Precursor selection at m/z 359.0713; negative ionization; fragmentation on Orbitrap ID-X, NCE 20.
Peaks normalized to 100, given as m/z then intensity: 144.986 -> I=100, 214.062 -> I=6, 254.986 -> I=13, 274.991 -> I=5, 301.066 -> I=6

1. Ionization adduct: [M-H]-
2. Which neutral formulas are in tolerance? C9H18ClFN6O4S (+0.8 ppm), C17H14ClFN4O2 (-1.0 ppm), C12H15Cl2FN8 (+1.4 ppm), C14H23ClF2O2S2 (-2.9 ppm), C11H18F2N2O7S (-4.7 ppm); 63 CHNOPSFCl formulas within 5 ppm
3. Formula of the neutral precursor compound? C17H14ClFN4O2
4. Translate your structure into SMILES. O=C(COc1ccc(F)cc1Cl)NCc1ccc(-n2ccnc2)nc1
